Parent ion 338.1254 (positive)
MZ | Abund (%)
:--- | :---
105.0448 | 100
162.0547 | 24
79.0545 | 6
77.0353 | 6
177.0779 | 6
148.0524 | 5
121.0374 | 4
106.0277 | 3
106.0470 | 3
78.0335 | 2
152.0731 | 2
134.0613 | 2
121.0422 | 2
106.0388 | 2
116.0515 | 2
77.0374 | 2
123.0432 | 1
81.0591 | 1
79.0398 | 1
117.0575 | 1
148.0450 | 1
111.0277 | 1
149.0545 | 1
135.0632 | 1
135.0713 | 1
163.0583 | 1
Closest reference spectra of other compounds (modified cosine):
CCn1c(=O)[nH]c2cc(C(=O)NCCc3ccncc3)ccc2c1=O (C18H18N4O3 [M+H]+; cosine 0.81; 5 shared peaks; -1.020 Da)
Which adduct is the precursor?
[M+H]+
Possible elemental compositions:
C9H17ClFN9O2 (+1.0 ppm), C13H24Cl2F3NO (-1.7 ppm), C17H15N5O3 (+1.9 ppm), C8H22Cl2FN7O2 (-4.4 ppm); 60 CHNOPSFCl formulas within 10 ppm
Formula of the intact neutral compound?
C17H15N5O3
What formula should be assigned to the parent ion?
C17H16N5O3+
Annotated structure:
c1c2c([nH]c(=O)c1C(=O)NCc1nc(-c3ccncc3)no1)CCC2
Instrument:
Bruker timsTOF Pro 2
CE:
60 eV
CCS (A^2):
194.0
